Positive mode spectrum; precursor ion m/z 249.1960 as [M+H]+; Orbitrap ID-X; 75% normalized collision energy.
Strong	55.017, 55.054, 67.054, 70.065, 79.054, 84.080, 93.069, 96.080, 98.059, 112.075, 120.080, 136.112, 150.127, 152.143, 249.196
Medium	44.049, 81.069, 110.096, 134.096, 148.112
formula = C15H24N2O
smiles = C1CC(=O)N2CC3CCCN4CCCC(C34)C2C1
name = Sophoridine
main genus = Sophora
